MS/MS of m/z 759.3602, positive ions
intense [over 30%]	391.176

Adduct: [2M+Na]+. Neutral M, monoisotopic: 368.1848. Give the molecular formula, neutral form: C20H24N4O3. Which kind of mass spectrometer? Bruker timsTOF Pro 2. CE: 20 eV. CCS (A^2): 276.5.
